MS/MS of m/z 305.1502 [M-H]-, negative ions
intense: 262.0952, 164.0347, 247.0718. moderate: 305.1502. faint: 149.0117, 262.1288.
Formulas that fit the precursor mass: C16H22N2O4 (-1.6 ppm), C9H19FN8O3 (+3.5 ppm), C16H25ClF2O (+4.2 ppm); 12 CHNOPSFCl formulas within 5 ppm
What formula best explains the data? C16H22N2O4
2D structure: C1(=O)CCCC(C(=O)Nc2ccc(OC(C)C)c(OC)c2)N1
Instrument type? Orbitrap ID-X
Collision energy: 30% (normalized)
